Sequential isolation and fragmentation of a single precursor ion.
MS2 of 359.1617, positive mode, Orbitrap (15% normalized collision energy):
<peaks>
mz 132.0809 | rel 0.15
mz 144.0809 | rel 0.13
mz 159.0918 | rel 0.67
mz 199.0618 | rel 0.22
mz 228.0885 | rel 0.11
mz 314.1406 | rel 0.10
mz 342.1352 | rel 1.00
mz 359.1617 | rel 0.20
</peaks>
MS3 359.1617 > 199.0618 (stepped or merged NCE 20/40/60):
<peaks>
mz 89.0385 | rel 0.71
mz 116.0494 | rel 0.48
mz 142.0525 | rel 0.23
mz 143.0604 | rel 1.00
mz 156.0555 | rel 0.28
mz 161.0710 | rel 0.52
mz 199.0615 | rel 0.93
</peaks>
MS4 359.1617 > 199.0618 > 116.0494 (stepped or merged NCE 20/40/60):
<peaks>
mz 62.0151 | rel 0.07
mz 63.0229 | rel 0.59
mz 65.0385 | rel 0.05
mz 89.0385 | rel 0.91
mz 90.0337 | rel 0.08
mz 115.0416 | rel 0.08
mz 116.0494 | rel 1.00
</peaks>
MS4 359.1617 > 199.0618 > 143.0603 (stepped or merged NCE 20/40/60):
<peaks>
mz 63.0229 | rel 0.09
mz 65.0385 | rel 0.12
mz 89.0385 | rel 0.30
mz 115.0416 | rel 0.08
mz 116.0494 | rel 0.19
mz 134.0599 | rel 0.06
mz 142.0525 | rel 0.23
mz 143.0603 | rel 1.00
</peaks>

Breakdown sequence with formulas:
C20H19N6O+ -(C10H12N2)-> C10H7N4O+ -(C2HN3O)-> C8H6N+
C20H19N6O+ -(C10H12N2)-> C10H7N4O+ -(CN2O)-> C9H7N2+
Question: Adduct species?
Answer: [M+H]+
Question: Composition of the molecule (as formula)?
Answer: C20H18N6O
Question: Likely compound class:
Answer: Indoles and derivatives / Tryptamines and derivatives
Question: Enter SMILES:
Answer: NC(Cc1c[nH]c2ccccc12)C(=O)NN=Cc1ccc2nccnc2c1
Question: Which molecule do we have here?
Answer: Rhosin
